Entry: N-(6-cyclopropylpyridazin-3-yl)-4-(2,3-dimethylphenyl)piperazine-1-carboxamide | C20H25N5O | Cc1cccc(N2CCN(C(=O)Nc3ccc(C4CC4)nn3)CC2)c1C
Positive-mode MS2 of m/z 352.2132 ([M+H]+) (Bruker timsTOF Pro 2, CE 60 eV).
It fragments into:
Strong (above 30% of base peak): 132.081, 133.089, 148.113, 162.067
Medium (5-30%): 92.050, 105.070, 119.061, 131.073
